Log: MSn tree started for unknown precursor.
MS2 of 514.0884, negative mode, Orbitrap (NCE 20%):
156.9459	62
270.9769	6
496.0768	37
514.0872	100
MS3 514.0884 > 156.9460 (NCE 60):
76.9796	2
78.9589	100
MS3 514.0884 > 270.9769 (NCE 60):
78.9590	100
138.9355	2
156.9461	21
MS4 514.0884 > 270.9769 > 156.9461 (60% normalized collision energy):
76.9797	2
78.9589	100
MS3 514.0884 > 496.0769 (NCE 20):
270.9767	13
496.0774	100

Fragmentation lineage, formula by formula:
C18H22N5O9P2- -(C17H19N5O4)-> CH3O5P2-
C18H22N5O9P2- -(H2O)-> C18H20N5O8P2-
Which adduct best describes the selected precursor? [M-H]-. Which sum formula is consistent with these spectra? C18H23N5O9P2. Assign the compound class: Nucleosides, nucleotides, and analogues > Purine nucleotides > Purine ribonucleotides. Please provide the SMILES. O=P(O)(O)CP(=O)(O)OCC1OC(n2cnc3c(NCc4ccccc4)ncnc32)C(O)C1O.
